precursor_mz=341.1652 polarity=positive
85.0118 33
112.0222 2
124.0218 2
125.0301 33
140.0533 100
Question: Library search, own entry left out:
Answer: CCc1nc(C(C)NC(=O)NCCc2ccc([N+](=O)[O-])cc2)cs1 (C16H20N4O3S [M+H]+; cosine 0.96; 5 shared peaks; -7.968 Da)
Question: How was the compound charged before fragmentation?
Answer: [M+H]+
Question: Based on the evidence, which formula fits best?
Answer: C15H24N4O3S
Question: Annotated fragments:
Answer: 140.0533 C7H10NS+; 125.0301 C6H7NS+
Question: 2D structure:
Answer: CCc1nc(C(C)NC(=O)NC2CCN(C(=O)OC)CC2)cs1
Question: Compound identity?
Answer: methyl 4-({[1-(2-ethyl-1,3-thiazol-4-yl)ethyl]carbamoyl}amino)piperidine-1-carboxylate
Question: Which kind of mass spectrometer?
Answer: Bruker timsTOF Pro 2
Question: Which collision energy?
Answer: 60 eV
Question: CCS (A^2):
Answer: 187.1
